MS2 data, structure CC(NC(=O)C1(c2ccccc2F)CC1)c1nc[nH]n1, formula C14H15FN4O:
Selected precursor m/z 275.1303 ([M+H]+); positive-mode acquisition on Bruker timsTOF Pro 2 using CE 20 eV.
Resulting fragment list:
135.0611 100
163.0559 30
275.1308 28
96.0563 16
180.0827 8
115.0551 2
